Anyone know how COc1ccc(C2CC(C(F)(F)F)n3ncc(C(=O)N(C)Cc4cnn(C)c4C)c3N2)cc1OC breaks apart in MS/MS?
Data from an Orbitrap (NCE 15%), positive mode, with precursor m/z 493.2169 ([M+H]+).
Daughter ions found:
109.0757 100 C6H9N2+
354.1055 36 C16H15F3N3O3+
397.1480 17 C18H20F3N4O3+
493.2165 4 C23H28F3N6O3+
